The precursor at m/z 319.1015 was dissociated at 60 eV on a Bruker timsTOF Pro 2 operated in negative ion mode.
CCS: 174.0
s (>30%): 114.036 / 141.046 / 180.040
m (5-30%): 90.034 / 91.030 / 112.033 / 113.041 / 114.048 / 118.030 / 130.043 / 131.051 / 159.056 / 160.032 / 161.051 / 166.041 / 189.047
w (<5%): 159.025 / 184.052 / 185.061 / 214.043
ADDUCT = [M-H]-
NEUTRAL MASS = 320.1085
FORMULA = C15H14F2N4O2
FRAGMENTS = 166.041 C10H4N3-, 159.056 C9H7N2O-, 141.046 C9H5N2-
SMILES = CC(C#N)CNC(=O)c1c[nH]nc1-c1cccc(OC(F)F)c1
NAME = N-(2-cyano-2-methylethyl)-3-[3-(difluoromethoxy)phenyl]-1H-pyrazole-4-carboxamide
